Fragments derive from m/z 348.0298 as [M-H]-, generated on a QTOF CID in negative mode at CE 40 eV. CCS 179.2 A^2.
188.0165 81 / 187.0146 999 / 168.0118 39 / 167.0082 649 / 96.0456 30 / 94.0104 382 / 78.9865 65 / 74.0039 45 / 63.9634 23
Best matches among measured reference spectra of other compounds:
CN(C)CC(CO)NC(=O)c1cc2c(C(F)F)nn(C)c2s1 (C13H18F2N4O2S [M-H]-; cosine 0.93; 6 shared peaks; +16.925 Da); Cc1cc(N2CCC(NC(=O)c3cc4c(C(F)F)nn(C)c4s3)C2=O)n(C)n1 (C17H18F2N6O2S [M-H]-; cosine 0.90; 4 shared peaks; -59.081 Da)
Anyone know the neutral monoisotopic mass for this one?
349.0366
What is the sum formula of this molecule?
C12H13F2N3O3S2
Output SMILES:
Cn1nc(C(F)F)c2cc(C(=O)NC3CCS(=O)(=O)C3)sc21
